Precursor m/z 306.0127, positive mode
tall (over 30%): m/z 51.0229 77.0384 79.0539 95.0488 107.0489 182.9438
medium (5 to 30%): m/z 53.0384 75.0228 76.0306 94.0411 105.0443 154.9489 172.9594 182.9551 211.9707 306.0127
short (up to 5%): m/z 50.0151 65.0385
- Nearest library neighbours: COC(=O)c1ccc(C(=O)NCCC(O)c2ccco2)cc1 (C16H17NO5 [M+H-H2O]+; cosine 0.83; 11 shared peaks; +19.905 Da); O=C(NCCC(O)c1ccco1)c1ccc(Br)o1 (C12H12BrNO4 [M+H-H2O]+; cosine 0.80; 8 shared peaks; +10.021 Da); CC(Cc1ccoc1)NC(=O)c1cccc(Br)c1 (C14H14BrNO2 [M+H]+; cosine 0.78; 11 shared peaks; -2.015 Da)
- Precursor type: [M+H-H2O]+
- Deduce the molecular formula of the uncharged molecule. C14H14BrNO3
- Determine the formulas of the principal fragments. 182.9438 C7H4BrO+, 107.0489 C7H7O+, 79.0539 C6H7+, 77.0384 C6H5+, 51.0229 C4H3+
- Resolved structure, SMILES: O=C(NCCC(O)c1ccoc1)c1cccc(Br)c1
- MS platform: Orbitrap ID-X, MSn scans merged into one pseudo-MS2
- Which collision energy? merged NCE 15/20/40/60
